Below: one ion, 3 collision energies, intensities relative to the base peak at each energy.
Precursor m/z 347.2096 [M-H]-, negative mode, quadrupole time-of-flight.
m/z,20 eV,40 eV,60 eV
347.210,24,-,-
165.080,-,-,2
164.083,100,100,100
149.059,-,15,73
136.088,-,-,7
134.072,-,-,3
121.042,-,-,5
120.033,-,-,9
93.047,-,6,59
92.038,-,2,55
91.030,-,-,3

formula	C18H28N4O3
smiles	CC(C)C1OCCCC1CNC(=O)Nc1ccnc(C(=O)N(C)C)c1
